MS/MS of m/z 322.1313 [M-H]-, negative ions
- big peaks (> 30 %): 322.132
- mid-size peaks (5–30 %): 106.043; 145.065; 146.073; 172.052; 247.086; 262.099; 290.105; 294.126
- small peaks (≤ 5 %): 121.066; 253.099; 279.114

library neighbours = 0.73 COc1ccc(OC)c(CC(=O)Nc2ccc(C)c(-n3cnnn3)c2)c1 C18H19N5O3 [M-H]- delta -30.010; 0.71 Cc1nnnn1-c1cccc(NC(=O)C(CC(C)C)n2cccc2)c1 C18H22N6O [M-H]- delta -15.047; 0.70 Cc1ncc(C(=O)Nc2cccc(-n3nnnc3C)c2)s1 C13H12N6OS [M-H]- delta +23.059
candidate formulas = C17H17N5O2 (+1.1 ppm), C9H21F4N5OS (-5.3 ppm), C10H22FN7S2 (+7.3 ppm), C13H23ClFN3O3 (-8.1 ppm); 34 CHNOPSFCl formulas within 10 ppm
formula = C17H17N5O2
fragments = 290.105 C16H12N5O-, 121.066 C8H9O-
groups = amide, methoxy, benzene ring
smiles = COc1ccccc1CC(=O)Nc1cccc(-n2nnnc2C)c1
name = 2-(2-methoxyphenyl)-N-[3-(5-methyl-1H-1,2,3,4-tetrazol-1-yl)phenyl]acetamide
instrument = Bruker timsTOF Pro 2
collision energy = 20 eV
ccs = 179.6
